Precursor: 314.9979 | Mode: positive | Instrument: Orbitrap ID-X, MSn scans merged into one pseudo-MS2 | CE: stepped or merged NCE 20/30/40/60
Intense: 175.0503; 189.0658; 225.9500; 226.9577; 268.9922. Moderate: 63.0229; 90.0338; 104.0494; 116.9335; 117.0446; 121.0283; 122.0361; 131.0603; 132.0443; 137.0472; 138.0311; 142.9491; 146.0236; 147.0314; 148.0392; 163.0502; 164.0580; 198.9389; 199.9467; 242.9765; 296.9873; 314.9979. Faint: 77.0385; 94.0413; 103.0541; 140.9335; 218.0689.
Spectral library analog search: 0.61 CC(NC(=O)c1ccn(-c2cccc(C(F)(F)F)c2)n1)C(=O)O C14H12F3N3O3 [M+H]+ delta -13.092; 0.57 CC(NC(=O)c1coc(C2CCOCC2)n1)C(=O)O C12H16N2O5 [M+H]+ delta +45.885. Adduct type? [M+H]+. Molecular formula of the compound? C11H11BrN2O4. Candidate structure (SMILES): CC(O)C(=O)NN=Cc1cc2c(cc1Br)OCO2.
